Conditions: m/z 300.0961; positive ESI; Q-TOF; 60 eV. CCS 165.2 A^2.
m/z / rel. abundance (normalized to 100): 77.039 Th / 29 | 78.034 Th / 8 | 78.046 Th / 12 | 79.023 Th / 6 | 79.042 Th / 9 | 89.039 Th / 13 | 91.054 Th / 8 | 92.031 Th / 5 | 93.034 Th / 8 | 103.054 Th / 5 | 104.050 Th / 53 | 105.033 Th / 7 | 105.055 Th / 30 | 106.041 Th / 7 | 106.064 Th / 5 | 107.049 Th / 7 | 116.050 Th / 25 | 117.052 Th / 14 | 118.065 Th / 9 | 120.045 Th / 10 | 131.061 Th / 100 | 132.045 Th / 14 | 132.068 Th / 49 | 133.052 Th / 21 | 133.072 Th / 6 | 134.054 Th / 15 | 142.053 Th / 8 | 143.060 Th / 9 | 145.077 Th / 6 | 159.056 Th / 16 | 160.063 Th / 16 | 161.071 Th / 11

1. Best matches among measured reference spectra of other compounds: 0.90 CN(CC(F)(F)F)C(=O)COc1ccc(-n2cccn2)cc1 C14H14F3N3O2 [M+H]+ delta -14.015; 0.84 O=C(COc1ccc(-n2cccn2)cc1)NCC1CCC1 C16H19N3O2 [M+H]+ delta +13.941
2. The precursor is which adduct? [M+H]+
3. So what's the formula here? C13H12F3N3O2
4. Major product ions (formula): 132.068 C8H8N2+; 131.061 C8H7N2+; 104.050 C7H6N+
5. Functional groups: amide; benzene ring; pyrazole; trifluoromethyl
6. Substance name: 2-[4-(1H-pyrazol-1-yl)phenoxy]-N-(2,2,2-trifluoroethyl)acetamide
7. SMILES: O=C(COc1ccc(-n2cccn2)cc1)NCC(F)(F)F
